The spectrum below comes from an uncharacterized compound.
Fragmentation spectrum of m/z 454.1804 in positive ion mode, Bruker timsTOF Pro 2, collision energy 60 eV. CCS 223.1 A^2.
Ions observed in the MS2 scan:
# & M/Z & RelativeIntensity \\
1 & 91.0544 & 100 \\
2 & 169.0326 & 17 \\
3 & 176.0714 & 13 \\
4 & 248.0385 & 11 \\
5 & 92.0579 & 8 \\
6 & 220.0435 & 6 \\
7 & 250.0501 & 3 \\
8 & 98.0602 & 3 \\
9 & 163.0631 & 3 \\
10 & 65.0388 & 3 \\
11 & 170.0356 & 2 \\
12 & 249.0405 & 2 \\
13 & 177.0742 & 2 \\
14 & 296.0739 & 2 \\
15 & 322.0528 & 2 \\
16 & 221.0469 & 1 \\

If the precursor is [M+H]+, then M = 454.1804 - 1.0073 = 453.1731 Da.
formula_candidates=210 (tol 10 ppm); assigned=C24H27N3O4S; error=+2.0 ppm; rdbe=13
Candidate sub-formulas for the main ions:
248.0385 C12H10NO3S+, loss of C12H18N2O
220.0435 C11H10NO2S+, loss of C13H18N2O2
98.0602 C5H8NO+, loss of C19H20N2O3S
91.0544 C7H7+, loss of C17H21N3O4S; benzyl/tropylium
Candidate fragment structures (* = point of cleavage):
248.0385 *C(=O)c1csc(-c2ccc(OC)c(OC)c2)n1
220.0435 *c1csc(-c2ccc(OC)c(OC)c2)n1
91.0544 *Cc1ccccc1
In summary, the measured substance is COc1ccc(-c2nc(C(=O)NCC3CN(Cc4ccccc4)CCO3)cs2)cc1OC, of composition C24H27N3O4S.
